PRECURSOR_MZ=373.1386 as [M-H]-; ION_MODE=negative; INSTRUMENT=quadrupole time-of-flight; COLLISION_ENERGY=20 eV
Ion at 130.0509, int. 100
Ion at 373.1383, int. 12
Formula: C17H21F3N2O4
Precursor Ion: C17H20F3N2O4-
Fragments: 130.0509 C5H8NO3-
Smiles: CC(C)C(NC(=O)N1CCOC(C(=O)O)C1)c1ccc(C(F)(F)F)cc1
Name: 4-({2-methyl-1-[4-(trifluoromethyl)phenyl]propyl}carbamoyl)morpholine-2-carboxylic acid
